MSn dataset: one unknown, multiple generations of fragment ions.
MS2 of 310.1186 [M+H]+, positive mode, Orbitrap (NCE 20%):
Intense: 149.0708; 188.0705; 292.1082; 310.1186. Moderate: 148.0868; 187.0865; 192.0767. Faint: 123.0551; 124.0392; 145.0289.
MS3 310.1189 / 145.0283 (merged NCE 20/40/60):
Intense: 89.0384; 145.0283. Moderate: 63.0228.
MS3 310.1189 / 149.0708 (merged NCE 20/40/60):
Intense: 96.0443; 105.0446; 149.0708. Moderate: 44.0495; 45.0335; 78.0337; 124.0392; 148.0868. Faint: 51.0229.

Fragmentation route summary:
C17H16N3O3+, minus C8H11N3O gives C9H5O2+
C17H16N3O3+, minus C9H7NO2 gives C8H9N2O+
FORMULA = C17H15N3O3
SMILES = c1ccc(C(=O)NCCNC(=O)c2cc3ccccc3o2)nc1
